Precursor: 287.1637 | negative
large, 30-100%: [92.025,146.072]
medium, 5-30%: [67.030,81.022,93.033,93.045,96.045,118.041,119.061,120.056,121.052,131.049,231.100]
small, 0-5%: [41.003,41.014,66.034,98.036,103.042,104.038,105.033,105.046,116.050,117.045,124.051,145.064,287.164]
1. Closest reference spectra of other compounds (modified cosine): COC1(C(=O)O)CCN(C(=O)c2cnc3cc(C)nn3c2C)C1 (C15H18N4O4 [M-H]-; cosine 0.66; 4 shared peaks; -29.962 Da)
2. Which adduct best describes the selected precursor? [M-H]-
3. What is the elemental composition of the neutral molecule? C14H20N6O
4. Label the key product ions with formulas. 231.100 C10H11N6O-; 121.052 C5H5N4-; 98.036 C3H4N3O-; 96.045 C5H6NO-; 67.030 C3H3N2-
5. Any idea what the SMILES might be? CN(C(=O)c1n[nH]nc1-c1ccnn1C)C1CC(C)(C)C1
6. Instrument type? Orbitrap ID-X
7. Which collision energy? NCE 60
